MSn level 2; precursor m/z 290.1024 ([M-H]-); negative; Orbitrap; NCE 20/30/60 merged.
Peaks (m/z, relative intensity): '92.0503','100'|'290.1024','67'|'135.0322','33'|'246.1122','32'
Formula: C15H17NO5
Major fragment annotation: 246.1122 C14H16NO3-, 135.0322 C7H5NO2-, 92.0503 C6H6N-
What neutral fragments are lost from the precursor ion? CO2 (carbon dioxide) to 246.1122
What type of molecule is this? Benzenoids > Benzene and substituted derivatives > Benzoic acids and derivatives
Functional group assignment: carboxylic acid, lactone, alcohol, aniline nitrogen, benzene ring
In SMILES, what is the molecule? CC(O)C=CC1OC(=O)CC1Nc1ccc(C(=O)O)cc1
Can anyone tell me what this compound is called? Obscurolide A1
